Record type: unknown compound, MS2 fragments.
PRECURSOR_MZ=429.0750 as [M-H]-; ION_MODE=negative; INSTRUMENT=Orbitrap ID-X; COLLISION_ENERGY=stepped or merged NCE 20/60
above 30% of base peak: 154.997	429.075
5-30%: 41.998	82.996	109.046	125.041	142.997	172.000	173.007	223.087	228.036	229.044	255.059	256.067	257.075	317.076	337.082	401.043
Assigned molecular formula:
C21H19FN2O3S2
Proposed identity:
4-fluoro-2-methyl-N-[1-(thiophene-2-carbonyl)-1,2,3,4-tetrahydroquinolin-7-yl]benzene-1-sulfonamide
What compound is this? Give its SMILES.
Cc1cc(F)ccc1S(=O)(=O)Nc1ccc2c(c1)N(C(=O)c1cccs1)CCC2
